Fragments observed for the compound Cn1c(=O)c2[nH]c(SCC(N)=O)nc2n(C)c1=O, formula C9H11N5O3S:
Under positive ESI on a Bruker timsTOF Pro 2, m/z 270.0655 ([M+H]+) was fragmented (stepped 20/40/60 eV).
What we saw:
67.029	2
99.002	54
111.019	3
126.012	4
140.028	5
152.046	9
168.023	10
181.075	2
184.017	12
211.028	39	C7H7N4O2S+
225.044	29	C8H9N4O2S+
253.039	100	C9H9N4O3S+
270.065	2	C9H12N5O3S+
Ion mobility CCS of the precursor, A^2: 158.1
